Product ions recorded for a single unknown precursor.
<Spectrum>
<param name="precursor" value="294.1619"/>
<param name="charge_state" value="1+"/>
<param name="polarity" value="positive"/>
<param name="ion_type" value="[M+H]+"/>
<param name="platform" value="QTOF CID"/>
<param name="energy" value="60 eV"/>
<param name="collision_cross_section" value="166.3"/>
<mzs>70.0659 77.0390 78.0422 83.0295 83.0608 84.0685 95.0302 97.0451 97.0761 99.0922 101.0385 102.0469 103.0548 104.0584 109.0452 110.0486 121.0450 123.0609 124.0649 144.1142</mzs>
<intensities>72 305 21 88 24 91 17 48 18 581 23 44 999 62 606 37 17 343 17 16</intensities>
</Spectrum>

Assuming [M+H]+, subtracting the adduct gives 294.1619 - 1.0073 = 293.1546 Da for the neutral.
Tolerance 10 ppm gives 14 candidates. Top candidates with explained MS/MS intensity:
C8H20FN9S -0.1 ppm, 67%
C15H20FN3O2 +2.3 ppm, 100%
C15H23N3OS -5.3 ppm, 65%
C18H19N3O +6.2 ppm, 65%
C8H17F2N9O +7.5 ppm, 69%
Best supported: C15H20FN3O2, mass error +2.3 ppm, RDBE 7.
Peak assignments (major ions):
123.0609 C8H8F+, loss of C7H13N3O2
109.0452 C7H6F+, loss of C8H15N3O2; fluorobenzyl
103.0548 C8H7+, loss of C7H14FN3O2
99.0922 C5H11N2+, loss of C10H10FNO2
97.0451 C6H6F+, loss of C9H15N3O2
84.0685 C4H8N2+, loss of C11H13FNO2
77.0390 C6H5+, loss of C9H16FN3O2; phenyl
70.0659 C4H8N+, loss of C11H13FN2O2
Matched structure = 2-{4-[3-(2-fluorophenyl)propanoyl]piperazin-1-yl}acetamide, C15H20FN3O2, N1(C(=O)CCc2ccccc2F)CCN(CC(N)=O)CC1
